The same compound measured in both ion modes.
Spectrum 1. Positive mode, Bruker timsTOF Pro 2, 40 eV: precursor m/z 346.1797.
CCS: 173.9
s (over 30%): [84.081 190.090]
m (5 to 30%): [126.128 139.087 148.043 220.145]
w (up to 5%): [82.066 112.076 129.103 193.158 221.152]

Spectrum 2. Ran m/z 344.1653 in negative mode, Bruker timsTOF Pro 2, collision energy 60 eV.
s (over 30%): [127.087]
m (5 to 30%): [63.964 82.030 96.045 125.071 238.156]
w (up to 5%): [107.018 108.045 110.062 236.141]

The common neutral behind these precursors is 345.1724 from 346.1797 as [M+H]+, 345.1726 from 344.1653 as [M-H]-.
formula	C15H27N3O4S
fragments	from the [M+H]+ precursor, 190.090 C8H16NO2S+; 148.043 C5H10NO2S+; 139.087 C7H11N2O+; 126.128 C8H16N+; 84.081 C5H10N+
smiles	CCCS(=O)(=O)N1CCCCC1C(=O)NCCC1CCC(=O)N1
